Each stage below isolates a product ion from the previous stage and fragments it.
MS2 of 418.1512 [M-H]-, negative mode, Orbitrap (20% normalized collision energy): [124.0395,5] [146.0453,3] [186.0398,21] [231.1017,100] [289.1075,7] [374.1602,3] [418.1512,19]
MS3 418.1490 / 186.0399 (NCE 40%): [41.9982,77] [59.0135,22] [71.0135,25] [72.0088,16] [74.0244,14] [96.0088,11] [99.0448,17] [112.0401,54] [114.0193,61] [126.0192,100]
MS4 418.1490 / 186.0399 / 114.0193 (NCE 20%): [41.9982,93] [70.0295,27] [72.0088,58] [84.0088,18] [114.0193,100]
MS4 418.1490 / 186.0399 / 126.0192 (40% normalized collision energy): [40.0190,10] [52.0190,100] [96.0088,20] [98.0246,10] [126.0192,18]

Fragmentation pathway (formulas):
C21H24NO8-, minus C14H16O3 gives C7H8NO5-, minus C3H4O2 gives C4H4NO3-
C21H24NO8-, minus C14H16O3 gives C7H8NO5-, minus C2H4O2 gives C5H4NO3-
Proposed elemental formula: C21H25NO8. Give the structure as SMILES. CCCCc1cc(=O)oc2c(C)c(OCC(=O)NC(CCC(=O)O)C(=O)O)ccc12. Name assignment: EiM07-16978.
